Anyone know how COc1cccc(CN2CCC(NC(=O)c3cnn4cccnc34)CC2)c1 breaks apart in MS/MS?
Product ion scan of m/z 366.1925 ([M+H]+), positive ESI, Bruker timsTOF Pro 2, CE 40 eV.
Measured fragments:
{77.038 <2> [C6H5+], 82.065 <3> [C5H8N+], 91.054 <8> [C7H7+], 121.065 <100> [C8H9O+], 145.051 <6> [C7H5N4+], 146.035 <59> [C7H4N3O+], 204.139 <13> [C13H18NO+], 229.109 <3> [C12H13N4O+]}
CCS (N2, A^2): 190.1
